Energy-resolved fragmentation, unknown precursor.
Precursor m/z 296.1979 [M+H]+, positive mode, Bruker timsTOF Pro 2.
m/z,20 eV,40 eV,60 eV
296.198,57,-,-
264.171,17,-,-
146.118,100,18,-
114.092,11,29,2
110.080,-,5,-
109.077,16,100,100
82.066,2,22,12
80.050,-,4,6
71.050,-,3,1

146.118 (C7H16NO2+) dominates at low energy and 109.077 (C6H9N2+) at high energy.
Fragment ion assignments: 264.171 C14H22N3O2+, 146.118 C7H16NO2+, 114.092 C6H12NO+, 109.077 C6H9N2+, 82.066 C5H8N+
What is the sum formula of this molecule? C15H25N3O3
Annotated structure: COCC1CC(OC)CN1C(=O)CCc1cnn(C)c1C
